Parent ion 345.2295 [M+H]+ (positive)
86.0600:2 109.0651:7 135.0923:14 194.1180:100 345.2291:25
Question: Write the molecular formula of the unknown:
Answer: C19H28N4O2
Question: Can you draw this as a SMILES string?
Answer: Cn1nc(C2CC2)cc1CNC(=O)C1CCCCC1N1CCCC1=O
Question: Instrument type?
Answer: Bruker timsTOF Pro 2
Question: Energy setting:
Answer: 20 eV
Question: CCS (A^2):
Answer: 180.4
